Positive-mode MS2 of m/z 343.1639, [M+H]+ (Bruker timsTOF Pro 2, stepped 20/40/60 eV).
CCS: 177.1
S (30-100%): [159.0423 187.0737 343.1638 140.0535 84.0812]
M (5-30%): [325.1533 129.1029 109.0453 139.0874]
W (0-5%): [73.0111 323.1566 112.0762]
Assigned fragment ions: 325.1533 C17H20F3N2O+, 187.0737 C10H10F3+, 129.1029 C6H13N2O+, 109.0453 C7H6F+, 84.0812 C5H10N+. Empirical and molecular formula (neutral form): C17H21F3N2O2. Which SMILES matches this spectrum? CC(C)(C(=O)NC1CCCCNC1=O)c1cccc(C(F)(F)F)c1. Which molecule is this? 2-methyl-N-(2-oxoazepan-3-yl)-2-[3-(trifluoromethyl)phenyl]propanamide.
